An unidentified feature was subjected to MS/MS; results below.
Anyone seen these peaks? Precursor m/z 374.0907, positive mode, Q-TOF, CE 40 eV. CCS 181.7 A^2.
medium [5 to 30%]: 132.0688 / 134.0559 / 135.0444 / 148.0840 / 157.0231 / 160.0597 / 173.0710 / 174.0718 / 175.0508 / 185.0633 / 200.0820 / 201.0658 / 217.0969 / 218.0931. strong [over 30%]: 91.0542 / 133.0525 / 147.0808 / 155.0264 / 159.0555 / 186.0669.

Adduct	[M+H]+
Neutral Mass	373.0829
Precursor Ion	C18H17ClN3O4+
Fragments	186.0669 C10H8N3O+, 159.0555 C9H7N2O+, 155.0264 C8H8ClO+, 135.0444 C8H7O2+, 91.0542 C7H7+
Formula	C18H16ClN3O4
Rdbe	12
Groups	amide; methoxy; benzene ring; aryl chloride
Smiles	COc1ccc(-c2nonc2NC(=O)C(C)Oc2ccccc2Cl)cc1
Name	2-(2-chlorophenoxy)-N-[4-(4-methoxyphenyl)-1,2,5-oxadiazol-3-yl]propanamide
